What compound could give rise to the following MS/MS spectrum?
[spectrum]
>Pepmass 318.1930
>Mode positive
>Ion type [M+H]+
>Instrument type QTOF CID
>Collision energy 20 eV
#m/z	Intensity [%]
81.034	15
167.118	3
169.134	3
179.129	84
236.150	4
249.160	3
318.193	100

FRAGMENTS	236.150 C11H18N5O+; 179.129 C9H15N4+; 169.134 C9H17N2O+; 167.118 C9H15N2O+; 81.034 C5H5O+
FORMULA	C16H23N5O2
GROUPS	amide, tertiary amine, piperidine, furan
SMILES	CN(Cc1ccco1)C(=O)CN1CCCC(Cn2cncn2)C1
